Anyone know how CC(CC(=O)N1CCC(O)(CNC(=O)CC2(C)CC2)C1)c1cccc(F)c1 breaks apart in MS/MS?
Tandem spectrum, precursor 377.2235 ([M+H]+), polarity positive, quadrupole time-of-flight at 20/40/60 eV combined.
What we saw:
dominant (over 30%): m/z 82.0653 / 377.2239 / 213.1606
intermediate (5 to 30%): m/z 195.1502 / 123.0611 / 103.0544 / 281.1663 / 70.0651
CCS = 185.3
